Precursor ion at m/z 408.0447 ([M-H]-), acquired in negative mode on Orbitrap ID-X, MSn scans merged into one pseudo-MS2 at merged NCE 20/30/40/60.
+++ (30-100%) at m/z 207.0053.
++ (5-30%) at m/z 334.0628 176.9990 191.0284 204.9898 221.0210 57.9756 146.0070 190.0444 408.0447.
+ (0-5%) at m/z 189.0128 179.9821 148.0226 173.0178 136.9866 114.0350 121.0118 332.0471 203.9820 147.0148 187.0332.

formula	C18H14F3N3OS2
precursor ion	C18H13F3N3OS2-
fragments	207.0053 C9H7N2S2-; 204.9898 C9H5N2S2-; 146.0070 C8H4NS-; 57.9756 CNS-
smiles	O=C(CSc1ncnc2sc3c(c12)CCC3)Nc1cccc(C(F)(F)F)c1
